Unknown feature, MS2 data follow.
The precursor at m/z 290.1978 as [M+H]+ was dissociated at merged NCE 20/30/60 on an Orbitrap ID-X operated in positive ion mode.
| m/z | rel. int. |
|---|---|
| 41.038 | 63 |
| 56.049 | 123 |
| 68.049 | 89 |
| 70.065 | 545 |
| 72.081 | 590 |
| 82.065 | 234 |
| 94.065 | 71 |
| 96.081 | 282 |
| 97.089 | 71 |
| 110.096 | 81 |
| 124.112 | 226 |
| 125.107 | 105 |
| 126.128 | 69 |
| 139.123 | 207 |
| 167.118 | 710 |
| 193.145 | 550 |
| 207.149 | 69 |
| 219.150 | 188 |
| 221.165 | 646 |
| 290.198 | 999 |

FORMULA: C15H23N5O
SMILES: O=C1C(N2CCCC(Cn3ccnn3)C2)CCN1C1CC1
